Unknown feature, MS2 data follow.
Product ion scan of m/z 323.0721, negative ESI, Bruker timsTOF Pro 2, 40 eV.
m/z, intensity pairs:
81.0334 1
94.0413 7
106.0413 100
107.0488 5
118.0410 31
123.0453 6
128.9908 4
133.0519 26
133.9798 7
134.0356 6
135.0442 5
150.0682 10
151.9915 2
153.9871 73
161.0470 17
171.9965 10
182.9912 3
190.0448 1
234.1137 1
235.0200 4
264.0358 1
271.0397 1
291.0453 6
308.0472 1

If [M-H]- is correct, the neutral compound is 323.0721 + 1.0073 = 324.0794 Da.
Mass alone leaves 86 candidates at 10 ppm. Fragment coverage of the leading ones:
C14H14ClFN4O2 +1.4 ppm, 100%
C10H15F2N4O4P -1.6 ppm, 100%
C14H16N2O5S +4.3 ppm, 100%
Tie-break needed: C14H14ClFN4O2 = C14H16N2O5S on fragment coverage. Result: C14H14ClFN4O2 (+1.4 ppm, RDBE 9).
Proposed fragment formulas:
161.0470 C7H5N4O-, loss of C7H8ClFO
153.9871 C7H2ClFN-, loss of C7H11N3O2
133.0519 C6H5N4-, loss of C8H8ClFO2
118.0410 C6H4N3-, loss of C8H9ClFNO2
106.0413 C5H4N3-, loss of C9H9ClFNO2
The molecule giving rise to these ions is C1C(OC)CN(C(=O)c2cc(F)cc(Cl)c2)C1c1ncn[nH]1 (C14H14ClFN4O2).
